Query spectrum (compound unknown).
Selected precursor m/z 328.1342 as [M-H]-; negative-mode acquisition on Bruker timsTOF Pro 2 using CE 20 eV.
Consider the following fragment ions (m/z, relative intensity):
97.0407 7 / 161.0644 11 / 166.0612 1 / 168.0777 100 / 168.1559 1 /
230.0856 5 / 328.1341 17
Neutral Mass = 329.1409
Formula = C14H23N3O4S
Smiles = Cc1cc(NC(=O)CN(C)S(=O)(=O)CC2CCCCC2)no1
Name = N-(5-methyl-1,2-oxazol-3-yl)-2-(N-methylcyclohexylmethanesulfonamido)acetamide
